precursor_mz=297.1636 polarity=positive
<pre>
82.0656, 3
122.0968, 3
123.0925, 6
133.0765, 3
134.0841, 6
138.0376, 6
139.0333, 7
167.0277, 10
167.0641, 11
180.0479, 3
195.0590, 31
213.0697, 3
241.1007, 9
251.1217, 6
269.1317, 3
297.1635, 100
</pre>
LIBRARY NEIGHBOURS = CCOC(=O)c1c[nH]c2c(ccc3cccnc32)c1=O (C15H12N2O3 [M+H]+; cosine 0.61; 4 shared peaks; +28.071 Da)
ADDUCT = [M+H]+
NEUTRAL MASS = 296.1558
CANDIDATE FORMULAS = C23H20 (-0.6 ppm), C8H24N8S2 (-0.7 ppm), C15H24N2O2S (+1.6 ppm), C13H29O3PS (-4.0 ppm), C12H26Cl2N4 (+9.7 ppm); 24 CHNOPSFCl formulas within 10 ppm
FORMULA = C15H24N2O2S
FRAGMENTS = 251.1217 C13H19N2OS+; 241.1007 C11H17N2O2S+; 213.0697 C9H13N2O2S+; 195.0590 C9H11N2OS+; 167.0641 C8H11N2S+; 138.0376 C7H8NS+
SMILES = CCOC(=O)c1csc(C2CCN(C(C)CC)CC2)n1
INSTRUMENT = Bruker timsTOF Pro 2
COLLISION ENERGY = 20/40/60 eV combined
CCS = 168.5
